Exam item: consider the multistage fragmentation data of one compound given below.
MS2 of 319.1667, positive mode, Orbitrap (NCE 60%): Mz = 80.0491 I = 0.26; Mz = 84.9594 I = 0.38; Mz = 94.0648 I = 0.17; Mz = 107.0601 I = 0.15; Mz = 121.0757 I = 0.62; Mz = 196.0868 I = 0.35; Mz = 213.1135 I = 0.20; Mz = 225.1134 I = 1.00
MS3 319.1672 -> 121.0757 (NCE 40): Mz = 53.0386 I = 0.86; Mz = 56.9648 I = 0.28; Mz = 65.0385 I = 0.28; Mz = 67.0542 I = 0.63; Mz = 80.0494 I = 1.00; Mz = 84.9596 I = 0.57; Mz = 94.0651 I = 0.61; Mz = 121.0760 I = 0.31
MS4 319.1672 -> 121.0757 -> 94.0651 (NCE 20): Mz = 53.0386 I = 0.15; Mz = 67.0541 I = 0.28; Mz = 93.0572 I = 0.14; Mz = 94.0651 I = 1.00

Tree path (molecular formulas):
C18H19N6+ -(C11H10N4)-> C7H9N2+ -(CHN)-> C6H8N+
ADDUCT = [M+H]+
FORMULA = C18H18N6
SMILES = c1cncc(-c2nc3c(c(N4CCc5cn[nH]c5C4)n2)CCC3)c1
